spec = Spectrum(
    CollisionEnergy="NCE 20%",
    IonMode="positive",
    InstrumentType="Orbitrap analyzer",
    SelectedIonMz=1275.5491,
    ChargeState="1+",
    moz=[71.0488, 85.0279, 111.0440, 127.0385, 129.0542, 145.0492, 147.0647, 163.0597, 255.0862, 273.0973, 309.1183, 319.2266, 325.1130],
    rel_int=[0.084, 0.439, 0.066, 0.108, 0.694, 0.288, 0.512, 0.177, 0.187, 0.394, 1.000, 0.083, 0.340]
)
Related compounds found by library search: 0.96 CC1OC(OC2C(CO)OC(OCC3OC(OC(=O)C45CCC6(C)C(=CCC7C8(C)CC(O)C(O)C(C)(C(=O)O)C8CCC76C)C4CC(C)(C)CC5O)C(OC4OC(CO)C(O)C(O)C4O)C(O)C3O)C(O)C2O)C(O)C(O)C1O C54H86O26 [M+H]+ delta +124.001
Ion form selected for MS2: [M+H]+
Predicted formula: C56H90O32
Compound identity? Rebaudioside n
Structure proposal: C=C1CC23CCC4C(C)(C(=O)OC5OC(CO)C(O)C(OC6OC(CO)C(O)C(O)C6O)C5OC5OC(C)C(O)C(O)C5O)CCCC4(C)C2CCC1(OC1OC(CO)C(O)C(OC2OC(CO)C(O)C(O)C2O)C1OC1OC(CO)C(O)C(O)C1O)C3
